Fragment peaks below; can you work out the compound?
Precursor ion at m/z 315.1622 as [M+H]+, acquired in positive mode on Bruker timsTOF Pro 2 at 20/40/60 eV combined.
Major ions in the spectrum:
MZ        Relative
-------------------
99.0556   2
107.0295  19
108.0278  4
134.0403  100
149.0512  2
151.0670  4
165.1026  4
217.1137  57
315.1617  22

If [M+H]+ is correct, the neutral compound is 315.1622 - 1.0073 = 314.1549 Da.
Q: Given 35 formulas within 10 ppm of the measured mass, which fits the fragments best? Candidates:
C14H20F2N4O2 -1.6 ppm, 68%
C17H19FN4O +2.0 ppm, 98%
C10H16F2N10 +6.9 ppm, 95%
C14H23FN4OS -8.7 ppm, 70%
The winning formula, C17H19FN4O, shows a +2.0 ppm deviation and RDBE 10.
Observed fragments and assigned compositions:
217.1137 C13H14FN2+, loss of C4H6N2O
165.1026 C9H13N2O+, loss of C8H7FN2
151.0670 C8H8FN2+, loss of C9H12N2O
134.0403 C8H5FN+, loss of C9H15N3O
107.0295 C7H4F+, loss of C10H16N4O
Answer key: 3-fluoro-4-({[(1S,2R)-2-[(1-methyl-1H-pyrazol-4-yl)oxy]cyclopentyl]amino}methyl)benzonitrile (C17H19FN4O); SMILES C1(NCc2ccc(C#N)cc2F)CCCC1Oc1cnn(C)c1
